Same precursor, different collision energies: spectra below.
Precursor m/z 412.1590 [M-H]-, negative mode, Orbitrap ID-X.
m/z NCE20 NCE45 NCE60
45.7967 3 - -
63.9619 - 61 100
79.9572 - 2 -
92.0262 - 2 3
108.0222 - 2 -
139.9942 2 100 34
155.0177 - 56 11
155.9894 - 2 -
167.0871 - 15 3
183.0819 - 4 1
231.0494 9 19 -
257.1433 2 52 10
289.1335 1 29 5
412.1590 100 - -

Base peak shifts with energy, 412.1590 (C23H26NO4S-) first, then 63.9619 (O2S-) at the top of the ramp.
FRAGMENTS: 257.1433 C16H19NO2-, 231.0494 C13H11O2S-, 155.0177 C7H7O2S-, 139.9942 C6H4O2S-, 63.9619 O2S-
FORMULA: C23H27NO4S
SMILES: O=C(NCC1(C)CCOC1C1CC1)c1cccc(S(=O)(=O)Cc2ccccc2)c1
